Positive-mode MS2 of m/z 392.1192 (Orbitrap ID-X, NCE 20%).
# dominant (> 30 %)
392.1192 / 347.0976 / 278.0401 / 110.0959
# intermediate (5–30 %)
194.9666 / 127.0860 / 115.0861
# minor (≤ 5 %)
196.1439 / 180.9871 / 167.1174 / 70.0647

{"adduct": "[M+H]+", "neutral_mass": "391.1121", "precursor_ion": "C19H23ClN3O2S+", "formula": "C19H22ClN3O2S", "smiles": "NC(=O)C1CCCN1C1CCN(C(=O)c2cc3c(Cl)cccc3s2)CC1"}
